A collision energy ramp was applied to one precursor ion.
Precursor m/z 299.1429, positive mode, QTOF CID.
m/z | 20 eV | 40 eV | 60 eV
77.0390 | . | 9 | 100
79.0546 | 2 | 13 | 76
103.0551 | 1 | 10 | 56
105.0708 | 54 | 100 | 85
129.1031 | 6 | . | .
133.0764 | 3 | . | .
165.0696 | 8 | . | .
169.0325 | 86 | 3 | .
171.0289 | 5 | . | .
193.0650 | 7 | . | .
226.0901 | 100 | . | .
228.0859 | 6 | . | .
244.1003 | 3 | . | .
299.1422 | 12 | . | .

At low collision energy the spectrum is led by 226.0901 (C11H16NO2S+); at high energy, 77.0390 (C6H5+) takes over.
Adduct	[M+H]+
Fragments	226.0901 C11H16NO2S+, 169.0325 C8H9O2S+, 105.0708 C8H9+, 103.0551 C8H7+, 77.0390 C6H5+
Formula	C14H22N2O3S
Smiles	CCNC(=O)CN(CC)S(=O)(=O)c1ccc(C)cc1C
Name	N-ethyl-2-(N-ethyl-2,4-dimethylbenzenesulfonamido)acetamide
